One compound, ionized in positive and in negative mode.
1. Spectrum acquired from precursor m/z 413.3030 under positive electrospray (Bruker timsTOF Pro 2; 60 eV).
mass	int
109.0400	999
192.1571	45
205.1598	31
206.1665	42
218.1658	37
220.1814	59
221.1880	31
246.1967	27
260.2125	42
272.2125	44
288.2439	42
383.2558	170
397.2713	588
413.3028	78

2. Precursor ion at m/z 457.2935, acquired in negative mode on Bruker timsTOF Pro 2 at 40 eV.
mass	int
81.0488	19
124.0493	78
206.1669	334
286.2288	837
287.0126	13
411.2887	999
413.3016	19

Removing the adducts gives 412.2957 from 413.3030 as [M+H]+; 412.2953 from 457.2935 as [M+HCOO]-.
1. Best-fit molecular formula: C23H36N6O
2. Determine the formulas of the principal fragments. from the [M+H]+ precursor, 397.2713 C22H33N6O+; 383.2558 C21H31N6O+; 272.2125 C17H26N3+; 220.1814 C13H22N3+; 109.0400 C5H5N2O+
3. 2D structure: Cn1cc(C(=O)NCC2CCN(c3cc(C(C)(C)C)nc(C(C)(C)C)n3)CC2)cn1
